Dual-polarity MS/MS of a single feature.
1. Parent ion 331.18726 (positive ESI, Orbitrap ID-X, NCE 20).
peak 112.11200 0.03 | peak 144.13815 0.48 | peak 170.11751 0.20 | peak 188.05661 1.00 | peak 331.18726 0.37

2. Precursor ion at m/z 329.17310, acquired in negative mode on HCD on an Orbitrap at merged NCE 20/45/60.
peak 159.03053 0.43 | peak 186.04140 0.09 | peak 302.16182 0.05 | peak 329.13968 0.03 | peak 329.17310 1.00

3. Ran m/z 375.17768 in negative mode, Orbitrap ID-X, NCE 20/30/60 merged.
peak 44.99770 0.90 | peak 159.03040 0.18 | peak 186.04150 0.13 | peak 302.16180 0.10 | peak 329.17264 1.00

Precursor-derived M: 330.1800 from 331.18726 as [M+H]+, 330.1804 from 329.17310 as [M-H]-, 330.1795 from 375.17768 as [M+HCOO]-.
FORMULA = C16H22N6O2
FRAGMENTS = from the [M+H]+ precursor, 188.05661 C8H6N5O+, 170.11751 C9H16NO2+, 144.13815 C8H18NO+, 112.11200 C7H14N+
SMILES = COCC1(C)CCN(C(=O)Nc2cnn(-c3ncccn3)c2)CC1
